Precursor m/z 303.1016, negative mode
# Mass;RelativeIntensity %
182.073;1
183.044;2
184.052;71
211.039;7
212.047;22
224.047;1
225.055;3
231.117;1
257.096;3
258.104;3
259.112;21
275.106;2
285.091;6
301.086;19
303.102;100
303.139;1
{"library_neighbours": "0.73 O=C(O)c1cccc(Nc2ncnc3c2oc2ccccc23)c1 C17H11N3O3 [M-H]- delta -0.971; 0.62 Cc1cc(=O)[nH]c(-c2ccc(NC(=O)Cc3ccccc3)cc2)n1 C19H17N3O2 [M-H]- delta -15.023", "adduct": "[M-H]-", "neutral_mass": "304.1099", "candidate_formulas": "C20H16O3 (-3.5 ppm), C10H17ClF4N4 (+3.6 ppm), C8H14ClFN10 (+4.4 ppm), C11H23F2O3PS (+5.0 ppm); 27 CHNOPSFCl formulas within 5 ppm", "formula": "C20H16O3", "fragments": "259.112 C19H15O-, 212.047 C13H8O3-, 184.052 C12H8O2-", "groups": "ketone, phenol, benzene ring", "smiles": "O=C1CCc2cccc3c(O)c(Cc4ccccc4)c(O)c1c23", "instrument": "Orbitrap ID-X", "collision_energy": "NCE 60"}
